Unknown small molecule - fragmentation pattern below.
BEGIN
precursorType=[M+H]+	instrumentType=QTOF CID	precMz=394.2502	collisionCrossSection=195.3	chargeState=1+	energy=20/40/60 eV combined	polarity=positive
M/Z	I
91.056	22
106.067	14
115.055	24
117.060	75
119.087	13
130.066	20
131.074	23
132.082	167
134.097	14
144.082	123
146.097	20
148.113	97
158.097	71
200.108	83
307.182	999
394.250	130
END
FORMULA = C24H31N3O2
SMILES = Cc1cc(C)c(N2CCC(Nc3ccccc3CN3CCOCC3)C2=O)c(C)c1
